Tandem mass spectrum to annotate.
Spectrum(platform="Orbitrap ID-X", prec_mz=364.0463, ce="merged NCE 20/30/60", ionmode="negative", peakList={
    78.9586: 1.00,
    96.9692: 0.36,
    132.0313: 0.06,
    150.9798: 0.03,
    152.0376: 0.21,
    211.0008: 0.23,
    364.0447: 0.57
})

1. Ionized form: [M-H]-
2. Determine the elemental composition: C10H13FN5O7P
3. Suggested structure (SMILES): Nc1nc(F)nc2c1ncn2C1OC(COP(=O)(O)O)C(O)C1O
4. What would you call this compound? fludarabine phosphate
